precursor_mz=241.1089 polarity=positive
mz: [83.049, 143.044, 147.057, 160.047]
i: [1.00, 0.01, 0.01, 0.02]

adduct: [M+H]+
neutral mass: 240.1011
formula: C13H12N4O
smiles: CC1(c2nc(-c3n[nH]c4ccccc34)no2)CC1
instrument: Bruker timsTOF Pro 2
collision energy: 40 eV
ccs: 153.3
